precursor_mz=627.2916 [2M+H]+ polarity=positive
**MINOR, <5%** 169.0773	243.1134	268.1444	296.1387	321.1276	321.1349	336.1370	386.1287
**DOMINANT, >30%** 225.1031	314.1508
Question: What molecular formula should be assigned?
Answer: C17H19N3O3
Question: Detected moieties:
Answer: carboxylic acid, amide, benzene ring, pyrazole
Question: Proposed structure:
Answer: Cc1ccc(-n2nc(C(=O)NC(C)C(=O)O)c3c2CCC3)cc1
Question: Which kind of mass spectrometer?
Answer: Bruker timsTOF Pro 2
Question: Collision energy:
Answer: stepped 20/40/60 eV
Question: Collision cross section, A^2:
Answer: 243.8
